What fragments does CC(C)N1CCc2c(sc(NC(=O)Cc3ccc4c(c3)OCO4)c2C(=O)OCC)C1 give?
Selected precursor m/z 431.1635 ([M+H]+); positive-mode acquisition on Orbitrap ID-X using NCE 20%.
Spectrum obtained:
72.0805 100 C4H10N+
360.0895 79 C18H18NO5S+
431.1628 30 C22H27N2O5S+
198.0582 21 C9H12NO2S+
223.0898 4 C11H15N2OS+
374.1054 2 C19H20NO5S+
